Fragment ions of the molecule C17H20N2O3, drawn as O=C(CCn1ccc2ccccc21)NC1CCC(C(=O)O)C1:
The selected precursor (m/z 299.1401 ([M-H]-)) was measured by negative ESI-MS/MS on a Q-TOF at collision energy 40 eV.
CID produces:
116.051;1.00 C8H6N-,
128.073;0.43 C6H10NO2-,
138.094;0.08 C8H12NO-,
70.030;0.02 C3H4NO-
